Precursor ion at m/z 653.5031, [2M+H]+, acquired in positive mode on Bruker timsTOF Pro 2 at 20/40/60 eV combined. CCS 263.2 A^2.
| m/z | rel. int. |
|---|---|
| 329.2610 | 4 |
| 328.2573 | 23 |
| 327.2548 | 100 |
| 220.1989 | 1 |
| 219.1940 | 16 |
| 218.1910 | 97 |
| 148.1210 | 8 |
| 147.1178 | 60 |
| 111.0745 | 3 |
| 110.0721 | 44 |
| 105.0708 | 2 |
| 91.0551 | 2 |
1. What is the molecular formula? C20H30N4
2. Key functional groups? secondary amine, benzene ring
3. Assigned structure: C1CCn2c1nnc2C(NCc1ccc(CC(C)C)cc1)C(C)C
4. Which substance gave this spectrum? (2-methyl-1-{5H,6H,7H-pyrrolo[2,1-c][1,2,4]triazol-3-yl}propyl)({[4-(2-methylpropyl)phenyl]methyl})amine
